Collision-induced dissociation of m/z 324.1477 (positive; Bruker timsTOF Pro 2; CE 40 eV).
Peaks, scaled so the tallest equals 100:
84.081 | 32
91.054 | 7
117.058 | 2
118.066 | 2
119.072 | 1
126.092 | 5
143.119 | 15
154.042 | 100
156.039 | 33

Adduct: [M+H]+
Formula: C16H22ClN3O2
Smiles: CC(=O)NC1CCCN(C(=O)CNc2cccc(C)c2Cl)C1
Name: N-(1-{2-[(2-chloro-3-methylphenyl)amino]acetyl}piperidin-3-yl)acetamide
